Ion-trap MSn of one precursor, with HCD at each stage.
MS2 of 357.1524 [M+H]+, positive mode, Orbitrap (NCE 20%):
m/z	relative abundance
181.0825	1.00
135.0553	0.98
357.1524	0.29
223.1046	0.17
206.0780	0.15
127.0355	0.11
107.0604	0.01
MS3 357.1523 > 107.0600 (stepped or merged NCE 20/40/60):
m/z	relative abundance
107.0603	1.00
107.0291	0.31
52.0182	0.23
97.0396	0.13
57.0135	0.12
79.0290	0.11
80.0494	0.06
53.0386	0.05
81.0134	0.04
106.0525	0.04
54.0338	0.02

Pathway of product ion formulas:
C19H19F2N4O+ -(C13H12F2N2O)-> C6H7N2+
Neutral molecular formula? C19H18F2N4O. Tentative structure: Fc1ccc(C2(c3noc(CCc4cnccn4)n3)CCCC2)c(F)c1.
